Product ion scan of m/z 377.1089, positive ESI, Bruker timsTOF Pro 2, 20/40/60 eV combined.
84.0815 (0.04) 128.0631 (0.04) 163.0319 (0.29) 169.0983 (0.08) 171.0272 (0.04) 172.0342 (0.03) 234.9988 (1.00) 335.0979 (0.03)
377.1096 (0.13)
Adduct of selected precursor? [M+H]+
Possible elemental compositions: C19H21ClN2O2S (+1.1 ppm), C21H19ClF2O2 (-6.8 ppm), C18H20ClF3O3 (-9.8 ppm); 144 CHNOPSFCl formulas within 10 ppm
Suggest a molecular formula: C19H21ClN2O2S
What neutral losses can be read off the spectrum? C2H2O (ketene) to 335.0979
Structure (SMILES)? CC(=O)NC1CCCN(C(=O)c2cc(C)c(-c3cccc(Cl)c3)s2)C1
